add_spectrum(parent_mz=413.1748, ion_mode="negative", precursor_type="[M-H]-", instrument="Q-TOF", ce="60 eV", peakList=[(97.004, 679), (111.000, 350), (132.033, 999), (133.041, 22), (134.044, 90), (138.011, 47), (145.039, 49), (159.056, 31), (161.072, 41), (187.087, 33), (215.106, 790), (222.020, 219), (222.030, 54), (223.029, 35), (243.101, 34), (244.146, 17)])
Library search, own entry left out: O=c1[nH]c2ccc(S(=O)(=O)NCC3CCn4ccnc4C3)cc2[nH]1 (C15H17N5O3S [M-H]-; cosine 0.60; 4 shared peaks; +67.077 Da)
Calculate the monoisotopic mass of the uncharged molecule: 414.1823
Composition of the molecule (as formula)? C22H27ClN4O2
SMILES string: CCN(CC(=O)NCc1ccc(Cl)cc1)C(=O)c1cccnc1N1CCCCC1
Any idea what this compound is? N-[(4-chlorophenyl)methyl]-2-{N-ethyl-1-[2-(piperidin-1-yl)pyridin-3-yl]formamido}acetamide
